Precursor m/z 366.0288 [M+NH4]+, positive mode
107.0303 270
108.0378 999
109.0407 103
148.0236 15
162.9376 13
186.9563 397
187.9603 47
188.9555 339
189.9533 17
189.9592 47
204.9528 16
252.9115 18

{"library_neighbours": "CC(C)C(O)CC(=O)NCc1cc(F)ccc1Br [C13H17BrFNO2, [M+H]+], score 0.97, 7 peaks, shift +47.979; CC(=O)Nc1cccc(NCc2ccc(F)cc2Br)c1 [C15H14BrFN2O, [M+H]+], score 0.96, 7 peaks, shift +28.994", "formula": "C12H14BrFN2O2S", "fragments": "186.9563 C7H5BrF+; 108.0378 C7H5F+; 107.0303 C7H4F+", "smiles": "Cc1cc(F)c(Br)cc1S(=O)(=O)N(C)C(C)CC#N", "instrument": "Bruker timsTOF Pro 2", "collision_energy": "60 eV", "ccs": "174.0"}
